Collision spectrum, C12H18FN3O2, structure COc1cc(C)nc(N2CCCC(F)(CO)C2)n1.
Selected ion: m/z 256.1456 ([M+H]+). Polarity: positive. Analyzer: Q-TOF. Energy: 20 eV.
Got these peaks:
strong (>30%): 256.1462 [C12H19FN3O2+] 236.1406 [C12H18N3O2+] 206.1293 [C11H16N3O+]
medium (5-30%): 218.1296
weak (<5%): 178.0978 [C9H12N3O+]
Collision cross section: 150.9
